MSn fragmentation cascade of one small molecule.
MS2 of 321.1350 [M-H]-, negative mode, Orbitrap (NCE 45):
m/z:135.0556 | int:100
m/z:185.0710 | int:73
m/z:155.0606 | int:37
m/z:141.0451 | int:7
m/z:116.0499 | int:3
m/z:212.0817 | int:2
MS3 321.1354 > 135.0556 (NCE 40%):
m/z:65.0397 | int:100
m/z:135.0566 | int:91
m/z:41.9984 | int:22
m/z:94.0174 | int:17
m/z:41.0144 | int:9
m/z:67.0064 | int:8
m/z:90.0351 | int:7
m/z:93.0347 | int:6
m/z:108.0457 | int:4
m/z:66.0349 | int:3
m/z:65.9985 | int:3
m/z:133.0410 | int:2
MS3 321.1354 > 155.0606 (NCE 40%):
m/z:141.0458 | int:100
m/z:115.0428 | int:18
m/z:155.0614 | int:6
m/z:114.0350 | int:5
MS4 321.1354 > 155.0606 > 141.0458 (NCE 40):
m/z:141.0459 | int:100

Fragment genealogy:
C18H17N4O2- -(C11H10N2O)-> C7H7N2O-
C18H17N4O2- -(C8H10N2O2)-> C10H7N2- -(CH2)-> C9H5N2-
FORMULA: C18H18N4O2
SMILES: C1CC1c1cc(=O)n(CCNC(=O)c2ccc3cc[nH]c3c2)cn1
